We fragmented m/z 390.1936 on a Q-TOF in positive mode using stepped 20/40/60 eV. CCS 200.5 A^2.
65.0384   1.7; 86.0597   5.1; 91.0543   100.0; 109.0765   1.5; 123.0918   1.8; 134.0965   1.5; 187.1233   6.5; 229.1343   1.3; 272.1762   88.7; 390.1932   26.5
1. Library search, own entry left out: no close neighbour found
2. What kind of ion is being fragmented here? [M+H]+
3. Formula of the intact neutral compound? C22H23N5O2
4. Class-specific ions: 91.0543 = benzyl/tropylium
5. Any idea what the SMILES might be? Cc1c(C2COCCN2C(=O)c2ccc(C#N)[nH]2)c(C)nn1Cc1ccccc1
